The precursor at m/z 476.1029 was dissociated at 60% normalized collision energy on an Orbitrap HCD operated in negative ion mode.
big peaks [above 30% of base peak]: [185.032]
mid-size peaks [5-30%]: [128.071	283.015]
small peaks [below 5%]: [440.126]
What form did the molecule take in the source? [M+Cl]-
Formulas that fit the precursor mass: C20H22F3N3O3S (+0.2 ppm), C18H24F4NO5P (+1.5 ppm), C18H33ClNO3PS2 (+1.6 ppm), C16H26F6NO2PS (+2.0 ppm), C25H19F4NO2 (-3.8 ppm); 120 CHNOPSFCl formulas within 5 ppm
MolecularFormula: C20H22F3N3O3S
Which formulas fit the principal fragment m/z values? 440.126 C20H21F3N3O3S-, 128.071 C6H10NO2-
Q: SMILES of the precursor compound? CCOC(=O)C1CCN(C(=O)Cc2csc(Nc3cccc(C(F)(F)F)c3)n2)CC1
